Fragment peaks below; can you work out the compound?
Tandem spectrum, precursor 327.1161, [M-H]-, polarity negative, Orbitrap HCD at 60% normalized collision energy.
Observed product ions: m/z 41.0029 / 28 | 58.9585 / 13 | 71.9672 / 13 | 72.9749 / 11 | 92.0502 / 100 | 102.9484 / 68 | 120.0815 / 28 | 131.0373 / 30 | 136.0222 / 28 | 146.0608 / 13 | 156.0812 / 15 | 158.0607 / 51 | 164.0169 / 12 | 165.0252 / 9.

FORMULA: C18H20N2O2S
SMILES: Cc1ccc(NC(=O)CSCC(=O)Nc2ccccc2)c(C)c1
